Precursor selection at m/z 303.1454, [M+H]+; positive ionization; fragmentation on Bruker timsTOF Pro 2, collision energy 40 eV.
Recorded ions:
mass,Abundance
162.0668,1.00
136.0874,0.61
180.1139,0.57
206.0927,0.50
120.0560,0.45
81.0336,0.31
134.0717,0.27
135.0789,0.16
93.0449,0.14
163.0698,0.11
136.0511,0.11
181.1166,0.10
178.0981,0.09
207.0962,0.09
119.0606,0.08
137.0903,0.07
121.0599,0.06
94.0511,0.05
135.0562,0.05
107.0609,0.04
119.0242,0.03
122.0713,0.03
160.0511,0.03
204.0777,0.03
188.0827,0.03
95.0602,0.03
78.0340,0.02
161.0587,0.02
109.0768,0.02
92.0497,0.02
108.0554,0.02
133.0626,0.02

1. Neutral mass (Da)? 302.1379
2. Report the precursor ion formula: C15H19N4O3+
3. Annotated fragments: 180.1139 C9H14N3O+, 162.0668 C8H8N3O+, 136.0874 C7H10N3+
4. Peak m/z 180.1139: C9H14N3O+
5. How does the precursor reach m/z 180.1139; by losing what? C6H5NO2
6. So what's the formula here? C15H18N4O3
7. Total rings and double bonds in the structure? 9
8. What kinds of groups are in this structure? aniline nitrogen, urea, pyridine, morpholine, furan
9. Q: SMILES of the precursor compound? O=C(NCc1ccoc1)Nc1cccnc1N1CCOCC1
